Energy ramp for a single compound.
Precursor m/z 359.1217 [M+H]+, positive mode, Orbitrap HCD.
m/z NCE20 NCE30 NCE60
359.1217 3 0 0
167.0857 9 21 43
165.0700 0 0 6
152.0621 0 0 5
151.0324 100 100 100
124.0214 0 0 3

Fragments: 167.0857 C13H11+; 151.0324 C7H7N2S+
Formula: C22H18N2OS
Name: IGS-1.76
Smiles: O=C(CC(c1ccccc1)c1ccccc1)Nc1nc2ccccc2s1
